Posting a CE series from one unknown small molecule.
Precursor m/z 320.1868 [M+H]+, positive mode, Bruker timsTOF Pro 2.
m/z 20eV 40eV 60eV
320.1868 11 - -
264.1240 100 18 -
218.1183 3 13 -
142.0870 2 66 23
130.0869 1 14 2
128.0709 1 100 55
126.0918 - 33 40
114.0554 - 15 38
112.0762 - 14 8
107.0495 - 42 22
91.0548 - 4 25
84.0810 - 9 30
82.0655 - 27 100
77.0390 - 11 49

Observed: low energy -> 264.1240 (C14H18NO4+) base peak; high energy -> 82.0655 (C5H8N+) base peak.
Deduce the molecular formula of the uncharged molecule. C18H25NO4. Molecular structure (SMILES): c1(OCC(=O)N2CCC(C(=O)O)CC2)ccccc1C(C)(C)C.
